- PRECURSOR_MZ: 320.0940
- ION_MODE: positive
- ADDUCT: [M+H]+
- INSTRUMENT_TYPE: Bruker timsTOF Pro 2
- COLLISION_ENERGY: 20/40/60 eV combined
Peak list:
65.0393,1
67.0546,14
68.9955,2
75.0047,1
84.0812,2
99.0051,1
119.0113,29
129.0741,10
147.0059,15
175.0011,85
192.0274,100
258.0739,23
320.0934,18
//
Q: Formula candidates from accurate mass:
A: C10H20Cl2FN3O3 (+0.5 ppm), C14H16F3NO2S (+4.2 ppm), C11H15ClFN5O3 (+6.2 ppm), C13H18FNO5S (-7.0 ppm), C11H12F3N5O3 (-7.8 ppm); 59 CHNOPSFCl formulas within 10 ppm
Q: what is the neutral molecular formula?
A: C14H16F3NO2S
Q: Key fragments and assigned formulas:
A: 258.0739 C12H11F3NO2+; 147.0059 C6H2F3O+; 129.0741 C7H13S+; 119.0113 C5H2F3+; 67.0546 C5H7+
Q: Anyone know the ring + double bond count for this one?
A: 6
Q: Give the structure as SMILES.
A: CCSC1CCC(NC(=O)c2cc(F)c(F)c(O)c2F)C1
